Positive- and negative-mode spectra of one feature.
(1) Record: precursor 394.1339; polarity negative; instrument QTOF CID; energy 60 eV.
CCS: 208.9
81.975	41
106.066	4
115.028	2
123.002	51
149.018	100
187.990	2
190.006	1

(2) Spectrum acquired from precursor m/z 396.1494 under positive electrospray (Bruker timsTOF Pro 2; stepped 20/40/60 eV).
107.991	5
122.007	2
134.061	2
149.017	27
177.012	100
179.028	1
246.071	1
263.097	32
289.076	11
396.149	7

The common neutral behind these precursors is 395.1412 from 394.1339 as [M-H]-, 395.1421 from 396.1494 as [M+H]+.
1. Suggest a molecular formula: C20H21N5O2S
2. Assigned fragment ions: from the [M-H]- precursor, 149.018 C7H5N2S-, 106.066 C7H8N-
3. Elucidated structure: Cc1cccc(NC(=O)N2CCN(C(=O)c3cnc4snc(C)c4c3)CC2)c1
